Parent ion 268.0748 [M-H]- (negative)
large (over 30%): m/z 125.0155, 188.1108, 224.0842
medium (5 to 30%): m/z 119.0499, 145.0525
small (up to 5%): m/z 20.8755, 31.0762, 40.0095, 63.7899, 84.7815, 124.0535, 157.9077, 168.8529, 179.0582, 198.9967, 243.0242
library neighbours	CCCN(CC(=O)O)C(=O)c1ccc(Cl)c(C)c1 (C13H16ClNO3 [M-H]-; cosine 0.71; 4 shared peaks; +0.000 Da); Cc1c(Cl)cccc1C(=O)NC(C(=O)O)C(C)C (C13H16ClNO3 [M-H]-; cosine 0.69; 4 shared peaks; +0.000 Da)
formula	C13H16ClNO3
fragments	224.0842 C12H15ClNO-, 125.0155 C7H6Cl-, 119.0499 C8H7O-
name	(2R)-2-[(3-chloro-5-methylphenyl)formamido]-3-methylbutanoic acid
smiles	c1(C(=O)NC(C(=O)O)C(C)C)cc(C)cc(Cl)c1
instrument	Bruker timsTOF Pro 2
collision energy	40 eV
ccs	167.6
